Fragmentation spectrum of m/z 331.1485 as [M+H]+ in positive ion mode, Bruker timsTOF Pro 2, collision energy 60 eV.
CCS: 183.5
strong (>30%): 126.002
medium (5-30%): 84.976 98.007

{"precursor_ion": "C18H23N2O2S+", "fragments": "126.002 C5H4NOS+, 98.007 C4H4NS+", "formula": "C18H22N2O2S", "rdbe": "9", "smiles": "Cc1ccc(C)c(OC2CCN(C(=O)c3csc(C)n3)CC2)c1"}
